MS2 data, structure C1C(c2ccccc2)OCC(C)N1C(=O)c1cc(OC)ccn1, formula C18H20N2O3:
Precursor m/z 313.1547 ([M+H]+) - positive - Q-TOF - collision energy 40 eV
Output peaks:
strong (>30%): 108.0447
medium (5-30%): 91.0544 128.0627 135.0560 136.0399 160.1127 237.1027
weak (<5%): 93.0211 103.0543 105.0700 118.0658 119.0727 130.0657 131.0728 143.0861 164.0584 193.0977 228.1029
CCS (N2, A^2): 167.7
